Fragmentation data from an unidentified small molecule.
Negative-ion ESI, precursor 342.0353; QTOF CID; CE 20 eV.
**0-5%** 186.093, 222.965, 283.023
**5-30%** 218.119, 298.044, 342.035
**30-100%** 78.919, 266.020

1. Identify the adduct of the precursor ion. [M-H]-
2. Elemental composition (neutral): C14H18BrNO4
3. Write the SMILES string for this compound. COc1cc(Br)ccc1C(C)NC(=O)C(C)(C)C(=O)O
4. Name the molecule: 2-{[1-(4-bromo-2-methoxyphenyl)ethyl]carbamoyl}-2,2-dimethylacetic acid
